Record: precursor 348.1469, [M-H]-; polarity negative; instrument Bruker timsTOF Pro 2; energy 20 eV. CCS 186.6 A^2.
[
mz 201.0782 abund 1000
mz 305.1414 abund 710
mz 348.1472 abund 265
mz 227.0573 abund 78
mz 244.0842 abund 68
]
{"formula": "C19H19N5O2", "neutral_losses": "CHNO (isocyanic acid) to 305.1414", "rdbe": "13", "smiles": "N(C(N)=O)c1cccc(C(=O)Nc2ccnn2CCc2ccccc2)c1", "name": "3-(carbamoylamino)-N-[1-(2-phenylethyl)-1H-pyrazol-5-yl]benzamide"}
